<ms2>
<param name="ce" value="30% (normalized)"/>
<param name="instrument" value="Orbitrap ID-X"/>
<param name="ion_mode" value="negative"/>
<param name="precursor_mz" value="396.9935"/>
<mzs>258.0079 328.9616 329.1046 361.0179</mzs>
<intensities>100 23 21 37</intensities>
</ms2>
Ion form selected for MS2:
[M-H]-
Neutral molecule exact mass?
398.0007
Formulas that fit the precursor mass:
C9H11Cl2F3N4O6 (0.0 ppm), C15H12Cl2N4O3S (+0.2 ppm), C16H5Cl2FN8 (+2.4 ppm), C13H17Cl2N2O4PS (-4.0 ppm), C12H18Cl2F2O4S2 (+4.1 ppm); 128 CHNOPSFCl formulas within 5 ppm
What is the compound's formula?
C15H12Cl2N4O3S
Functional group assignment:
amide; methoxy; benzene ring; aryl chloride
Output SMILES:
COCc1nnc(NC(=O)c2c(-c3c(Cl)cccc3Cl)noc2C)s1
Substance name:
3-(2,6-dichlorophenyl)-N-[5-(methoxymethyl)-1,3,4-thiadiazol-2-yl]-5-methyl-1,2-oxazole-4-carboxamide
